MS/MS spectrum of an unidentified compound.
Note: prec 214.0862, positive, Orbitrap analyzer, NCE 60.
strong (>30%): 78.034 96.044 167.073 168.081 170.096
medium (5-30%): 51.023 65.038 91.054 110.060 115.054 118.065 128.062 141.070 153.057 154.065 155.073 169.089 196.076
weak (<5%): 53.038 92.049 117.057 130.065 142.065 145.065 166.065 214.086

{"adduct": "[M+H]+", "neutral_mass": "213.0790", "precursor_ion": "C13H12NO2+", "formula": "C13H11NO2", "groups": "carboxylic acid, benzene ring, pyridine", "smiles": "OC(=O)c1cccc(-c2ccccn2)c1C", "name": "2-methyl-3-(pyridin-2-yl)benzoic acid"}
